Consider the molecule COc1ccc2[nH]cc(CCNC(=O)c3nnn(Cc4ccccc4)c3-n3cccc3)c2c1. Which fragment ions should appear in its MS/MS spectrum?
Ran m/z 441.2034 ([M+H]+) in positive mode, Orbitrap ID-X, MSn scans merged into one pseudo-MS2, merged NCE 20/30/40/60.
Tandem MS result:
strong (>30%): 130.0650 159.0677 174.0913
medium (5-30%): 65.0385 91.0540 103.0541 115.0541 131.0728 143.0728 223.0867 264.1384 278.1290
